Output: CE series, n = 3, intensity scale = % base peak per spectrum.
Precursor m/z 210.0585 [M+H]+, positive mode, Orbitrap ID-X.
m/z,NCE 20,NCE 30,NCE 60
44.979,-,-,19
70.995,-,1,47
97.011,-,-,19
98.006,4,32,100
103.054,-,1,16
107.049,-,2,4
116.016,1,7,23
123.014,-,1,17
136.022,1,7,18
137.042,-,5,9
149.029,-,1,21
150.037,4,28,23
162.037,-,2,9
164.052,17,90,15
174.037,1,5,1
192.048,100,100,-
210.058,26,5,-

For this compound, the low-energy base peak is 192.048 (C10H10NOS+) and the high-energy base peak is 98.006 (C4H4NS+).
Q: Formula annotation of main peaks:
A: 192.048 C10H10NOS+; 164.052 C9H10NS+; 150.037 C8H8NS+; 149.029 C8H7NS+; 136.022 C7H6NS+; 123.014 C6H5NS+; 98.006 C4H4NS+
Q: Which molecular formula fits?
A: C10H11NO2S
Q: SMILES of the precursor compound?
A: O=C(O)C1C2CCC1(c1cscn1)C2
